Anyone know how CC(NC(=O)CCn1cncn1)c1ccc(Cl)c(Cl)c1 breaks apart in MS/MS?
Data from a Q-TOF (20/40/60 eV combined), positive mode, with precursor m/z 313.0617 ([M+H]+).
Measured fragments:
m/z          I(rel)
=========================
72.0458      13
101.0396     13
102.0472     23
137.0160     33
172.9927     81
244.0297     35
313.0622     100
Ion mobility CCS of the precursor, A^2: 161.0
